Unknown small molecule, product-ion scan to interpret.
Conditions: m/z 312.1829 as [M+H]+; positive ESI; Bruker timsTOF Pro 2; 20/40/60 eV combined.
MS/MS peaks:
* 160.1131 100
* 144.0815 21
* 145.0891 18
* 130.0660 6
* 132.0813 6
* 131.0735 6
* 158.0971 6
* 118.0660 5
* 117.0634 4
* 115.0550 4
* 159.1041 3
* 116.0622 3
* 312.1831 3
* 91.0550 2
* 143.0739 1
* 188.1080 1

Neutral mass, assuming [M+H]+: 312.1829 - 1.0073 = 311.1756 Da.
There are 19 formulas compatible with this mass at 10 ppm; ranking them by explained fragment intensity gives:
C14H22FN5O2 -0.4 ppm, 98%
C15H26N3O2P -2.1 ppm, 98%
C17H21N5O +3.3 ppm, 98%
C14H25N5OS -7.6 ppm, 98%
Result: C17H21N5O (+3.3 ppm, RDBE 10). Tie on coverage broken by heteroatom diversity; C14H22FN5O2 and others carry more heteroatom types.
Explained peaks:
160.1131 C11H14N+, loss of C6H8N4O
158.0971 C11H12N+, loss of C6H10N4O
145.0891 C10H11N+, loss of C7H11N4O
144.0815 C10H10N+, loss of C7H12N4O
132.0813 C9H10N+, loss of C8H12N4O
131.0735 C9H9N+, loss of C8H13N4O
130.0660 C9H8N+, loss of C8H14N4O
Observed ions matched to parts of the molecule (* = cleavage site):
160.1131 *C1(c2ccc(N(C)C)cc2)CC1
158.0971 *C1(c2ccc(N(C)C)cc2)CC1
It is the C17H21N5O compound drawn as C1(C(=O)N2CC(n3cncn3)C2)(c2ccc(N(C)C)cc2)CC1.
